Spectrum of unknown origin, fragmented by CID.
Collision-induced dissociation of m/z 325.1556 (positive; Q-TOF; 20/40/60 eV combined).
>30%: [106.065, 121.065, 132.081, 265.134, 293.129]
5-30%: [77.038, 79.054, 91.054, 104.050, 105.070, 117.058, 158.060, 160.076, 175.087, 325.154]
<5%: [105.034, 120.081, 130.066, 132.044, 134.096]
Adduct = [M+H]+
Formula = C19H20N2O3
Name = 2-methoxy-N-(2-oxo-1-phenylpyrrolidin-3-yl)-2-phenylacetamide
Smiles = COC(C(=O)NC1CCN(c2ccccc2)C1=O)c1ccccc1
